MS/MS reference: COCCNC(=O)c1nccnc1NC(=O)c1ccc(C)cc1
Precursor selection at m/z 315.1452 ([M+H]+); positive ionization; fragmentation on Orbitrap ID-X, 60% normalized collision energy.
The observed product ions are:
65.038	20
91.054	269
109.064	139
119.049	999
119.060	254
